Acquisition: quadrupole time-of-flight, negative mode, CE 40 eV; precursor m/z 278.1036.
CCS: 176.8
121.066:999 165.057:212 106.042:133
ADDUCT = [M-H]-
FORMULA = C14H17NO5
FRAGMENTS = 121.066 C8H9O-, 106.042 C7H6O-
GROUPS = carboxylic acid; amide; methoxy; benzene ring; morpholine
NAME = 4-(4-methoxy-2-methylbenzoyl)morpholine-3-carboxylic acid
SMILES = COc1ccc(C(=O)N2CCOCC2C(=O)O)c(C)c1
